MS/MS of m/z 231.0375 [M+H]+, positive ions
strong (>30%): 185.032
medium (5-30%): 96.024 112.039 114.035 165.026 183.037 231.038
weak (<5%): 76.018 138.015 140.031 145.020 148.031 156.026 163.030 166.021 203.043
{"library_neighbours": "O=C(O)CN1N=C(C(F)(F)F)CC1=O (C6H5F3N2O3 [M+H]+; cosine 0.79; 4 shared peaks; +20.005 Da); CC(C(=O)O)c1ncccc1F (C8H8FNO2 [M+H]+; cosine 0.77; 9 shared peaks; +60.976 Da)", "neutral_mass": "230.0303", "candidate_formulas": "C9H5F3N2O2 (-0.4 ppm), C11H9ClF2O (-3.4 ppm), C6H12ClFN2O2S (+4.4 ppm), C5H15N2O2PS2 (-4.5 ppm); 11 CHNOPSFCl formulas within 5 ppm", "formula": "C9H5F3N2O2", "fragments": "185.032 C8H4F3N2+, 183.037 C8H5F2N2O+, 165.026 C8H3F2N2+", "rdbe": "7", "groups": "carboxylic acid, pyridine, imidazole, trifluoromethyl", "smiles": "O=C(O)c1cccn2cc(C(F)(F)F)nc12", "name": "2-(Trifluoromethyl)imidazo[1,2-a]pyridine-8-carboxylic acid", "instrument": "Orbitrap ID-X", "collision_energy": "NCE 60"}
